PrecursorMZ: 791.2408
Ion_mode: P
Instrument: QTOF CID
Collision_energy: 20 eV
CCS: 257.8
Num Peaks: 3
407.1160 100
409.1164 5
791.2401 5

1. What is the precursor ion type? [2M+Na]+
2. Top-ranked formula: C19H20N4O3S
